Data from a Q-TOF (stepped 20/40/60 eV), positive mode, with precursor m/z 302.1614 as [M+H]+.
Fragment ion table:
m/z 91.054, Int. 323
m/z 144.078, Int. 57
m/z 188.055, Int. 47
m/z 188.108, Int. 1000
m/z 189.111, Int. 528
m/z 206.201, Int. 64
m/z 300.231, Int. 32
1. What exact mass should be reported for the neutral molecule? 301.1539
2. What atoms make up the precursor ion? C15H20N5O2+
3. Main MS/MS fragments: 188.108 C12H14NO+
4. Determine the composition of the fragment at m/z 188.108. C12H14NO+
5. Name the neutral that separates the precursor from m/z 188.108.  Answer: C3H6N4O
6. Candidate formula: C15H19N5O2
7. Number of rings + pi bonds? 9
8. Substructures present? amide; aniline nitrogen; benzene ring; piperidine
9. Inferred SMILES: O=C(NCc1n[nH]c(=O)[nH]1)c1ccc(N2CCCCC2)cc1
